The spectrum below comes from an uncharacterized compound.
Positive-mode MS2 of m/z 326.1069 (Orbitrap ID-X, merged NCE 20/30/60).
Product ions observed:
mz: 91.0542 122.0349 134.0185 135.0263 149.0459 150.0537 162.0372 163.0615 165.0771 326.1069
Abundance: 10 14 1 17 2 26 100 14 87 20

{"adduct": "[M+H]+", "formula": "C16H15N5OS", "rdbe": "12", "groups": "amide; aniline nitrogen; benzene ring; thiazole; pyrimidine", "smiles": "CN(C)c1ncc(NC(=O)c2nc(-c3ccccc3)cs2)cn1"}
